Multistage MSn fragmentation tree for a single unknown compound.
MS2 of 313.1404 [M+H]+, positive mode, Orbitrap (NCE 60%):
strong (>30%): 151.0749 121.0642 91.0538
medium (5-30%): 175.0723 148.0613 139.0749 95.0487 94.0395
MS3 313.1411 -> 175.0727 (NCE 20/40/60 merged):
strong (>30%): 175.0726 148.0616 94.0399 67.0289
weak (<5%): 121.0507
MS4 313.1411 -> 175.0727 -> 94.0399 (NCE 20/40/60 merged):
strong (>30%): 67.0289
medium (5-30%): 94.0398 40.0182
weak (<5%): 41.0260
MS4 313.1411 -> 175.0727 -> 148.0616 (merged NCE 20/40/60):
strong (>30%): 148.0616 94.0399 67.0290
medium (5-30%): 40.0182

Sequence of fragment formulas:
C15H17N6O2+ -(C8H10O2)-> C7H7N6+ -(C3H3N3)-> C4H4N3+
C15H17N6O2+ -(C8H10O2)-> C7H7N6+ -(CHN)-> C6H6N5+
{"formula": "C15H16N6O2", "name": "N-[(2,4-dimethoxyphenyl)methyl]-6-(1H-1,2,4-triazol-1-yl)pyrimidin-4-amine", "smiles": "COc1ccc(CNc2cc(-n3cncn3)ncn2)c(OC)c1"}
